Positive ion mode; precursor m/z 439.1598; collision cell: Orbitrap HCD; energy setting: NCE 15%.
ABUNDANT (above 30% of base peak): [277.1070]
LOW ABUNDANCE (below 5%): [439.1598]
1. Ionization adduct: [M+H]+
2. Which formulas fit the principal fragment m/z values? 277.1070 C15H17O5+
3. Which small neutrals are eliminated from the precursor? C6H10O5 (an anhydrohexose) to 277.1070
4. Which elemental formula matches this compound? C21H26O10
5. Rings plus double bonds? 9
6. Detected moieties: phenol; alcohol; glycoside; benzene ring
7. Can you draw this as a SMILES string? Cc1cc(=O)c2c(O)c3c(cc2o1)OC(C)(C)C(OC1OC(CO)C(O)C(O)C1O)C3
8. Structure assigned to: sec-o-Glucosylhamaudol
